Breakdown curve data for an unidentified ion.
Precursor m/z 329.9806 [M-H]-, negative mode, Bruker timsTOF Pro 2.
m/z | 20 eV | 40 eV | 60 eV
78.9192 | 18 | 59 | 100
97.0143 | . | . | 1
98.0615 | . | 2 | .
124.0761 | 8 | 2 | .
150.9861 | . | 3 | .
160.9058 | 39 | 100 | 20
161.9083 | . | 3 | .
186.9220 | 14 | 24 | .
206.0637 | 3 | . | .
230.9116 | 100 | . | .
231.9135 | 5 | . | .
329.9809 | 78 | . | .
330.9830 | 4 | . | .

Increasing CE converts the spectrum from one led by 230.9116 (C7H4BrO2S-) to one led by 78.9192 (Br-).
{"fragments": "230.9116 C7H4BrO2S-; 186.9220 C6H4BrS-; 160.9058 C4H2BrS-; 78.9192 Br-", "formula": "C12H14BrNO3S", "name": "(2S)-3-(3-bromothiophen-2-yl)-2-[(2-methylcyclopropyl)formamido]propanoic acid", "smiles": "CC1CC1C(=O)NC(Cc1sccc1Br)C(=O)O"}
